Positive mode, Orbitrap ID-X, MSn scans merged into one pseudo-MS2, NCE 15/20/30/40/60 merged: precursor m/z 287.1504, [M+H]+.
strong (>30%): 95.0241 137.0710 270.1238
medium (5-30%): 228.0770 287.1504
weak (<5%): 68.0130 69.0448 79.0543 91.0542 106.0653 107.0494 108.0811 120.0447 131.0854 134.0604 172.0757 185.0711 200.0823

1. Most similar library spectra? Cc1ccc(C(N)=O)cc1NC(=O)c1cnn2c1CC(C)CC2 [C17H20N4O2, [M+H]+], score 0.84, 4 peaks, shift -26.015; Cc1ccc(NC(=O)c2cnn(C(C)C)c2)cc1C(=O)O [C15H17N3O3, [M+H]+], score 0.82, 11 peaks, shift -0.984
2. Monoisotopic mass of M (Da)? 286.1430
3. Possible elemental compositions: C15H18N4O2 (+0.5 ppm), C11H23FO7 (+1.2 ppm), C15H26OS2 (+2.2 ppm), C12H22ClF3N2 (+2.7 ppm); 10 CHNOPSFCl formulas within 5 ppm
4. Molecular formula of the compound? C15H18N4O2
5. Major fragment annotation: 270.1238 C15H16N3O2+, 228.0770 C12H10N3O2+, 137.0710 C7H9N2O+, 108.0811 C7H10N+, 95.0241 C4H3N2O+
6. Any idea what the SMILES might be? Cc1ccc(C(N)=O)cc1NC(=O)c1cnn(C(C)C)c1
